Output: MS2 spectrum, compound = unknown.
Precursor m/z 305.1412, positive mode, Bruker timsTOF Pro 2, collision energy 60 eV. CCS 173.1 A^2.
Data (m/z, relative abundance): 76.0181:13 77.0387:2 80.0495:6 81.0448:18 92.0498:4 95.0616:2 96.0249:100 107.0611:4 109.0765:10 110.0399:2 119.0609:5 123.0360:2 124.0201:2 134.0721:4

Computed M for [M+H]+: 305.1412 - 1.0073 = 304.1339
formula_candidates=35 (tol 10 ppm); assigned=C15H17FN4O2; error=+1.2 ppm; rdbe=9
Peak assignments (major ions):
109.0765 C6H9N2+, loss of C9H9FN2O2
96.0249 C5H3FN+, loss of C10H15N3O2
81.0448 C4H5N2+, loss of C11H13FN2O2
80.0495 C5H6N+, loss of C10H12FN3O2
76.0181 C5H2N+, loss of C10H16FN3O2
Bond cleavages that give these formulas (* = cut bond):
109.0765 *C(*)c1cnn(CC)c1
96.0249 *c1ccc(F)cn1
81.0448 *Cn1cc(*)cn1
80.0495 *c1ccc(*)nc1
Final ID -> CCn1cc(C2OCCC2NC(=O)c2ccc(F)cn2)cn1 | C15H17FN4O2
